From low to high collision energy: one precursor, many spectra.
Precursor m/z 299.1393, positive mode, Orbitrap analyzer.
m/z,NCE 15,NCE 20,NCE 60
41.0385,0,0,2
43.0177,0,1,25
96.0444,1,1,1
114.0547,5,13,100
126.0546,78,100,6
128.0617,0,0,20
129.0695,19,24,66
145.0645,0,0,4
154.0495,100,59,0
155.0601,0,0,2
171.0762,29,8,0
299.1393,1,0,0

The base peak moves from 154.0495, C7H8NO3+, at the lowest energy to 114.0547, C5H8NO2+, at the highest.
{"adduct": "[M+H]+", "formula": "C17H18N2O3", "smiles": "C12CCC(c3ccccc31)N2C(=O)COCc1cc(C)on1"}
